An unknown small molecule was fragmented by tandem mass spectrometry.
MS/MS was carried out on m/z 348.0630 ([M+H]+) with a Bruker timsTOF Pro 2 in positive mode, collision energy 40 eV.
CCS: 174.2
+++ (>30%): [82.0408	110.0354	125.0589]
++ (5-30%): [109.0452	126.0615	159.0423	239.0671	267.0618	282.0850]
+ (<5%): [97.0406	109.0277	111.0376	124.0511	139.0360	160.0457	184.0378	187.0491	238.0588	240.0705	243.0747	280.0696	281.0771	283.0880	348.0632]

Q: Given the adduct [M+H]+, what is the neutral mass? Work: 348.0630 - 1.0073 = 347.0557 Da.
Mass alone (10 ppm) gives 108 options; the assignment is C13H12F3N3O3S, error +1.7 ppm, RDBE 8.
The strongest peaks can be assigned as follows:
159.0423 C8H6F3+, loss of C5H7N3O3S
110.0354 C4H4N3O+, loss of C9H9F3O2S
Formula C13H12F3N3O3S - structure COc1cnc(NS(=O)(=O)c2ccc(C(F)(F)F)cc2C)nc1.
